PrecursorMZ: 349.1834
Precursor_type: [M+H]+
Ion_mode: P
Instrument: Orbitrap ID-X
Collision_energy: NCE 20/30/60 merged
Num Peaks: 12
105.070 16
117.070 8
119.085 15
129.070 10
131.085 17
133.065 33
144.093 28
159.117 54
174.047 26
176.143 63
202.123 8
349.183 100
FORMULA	C18H22F2N4O
SMILES	Cc1cc(C)cc(C2CCN(C(=O)Nc3cnn(CC(F)F)c3)C2)c1
